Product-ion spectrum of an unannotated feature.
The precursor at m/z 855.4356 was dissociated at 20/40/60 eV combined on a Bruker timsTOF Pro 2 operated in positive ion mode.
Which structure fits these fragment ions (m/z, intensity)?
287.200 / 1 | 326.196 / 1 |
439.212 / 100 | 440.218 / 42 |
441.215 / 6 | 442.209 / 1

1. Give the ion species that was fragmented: [2M+Na]+
2. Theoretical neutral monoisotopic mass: 416.2246
3. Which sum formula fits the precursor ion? C44H64N8NaO4S2+
4. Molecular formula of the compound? C22H32N4O2S
5. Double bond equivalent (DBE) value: 9
6. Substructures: amide, tertiary amine, thioether, piperidine, furan, imidazole
7. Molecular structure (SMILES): CC1CCN(CC2CCCN(C(=O)c3ccc(CSc4nccn4C)o3)C2)CC1
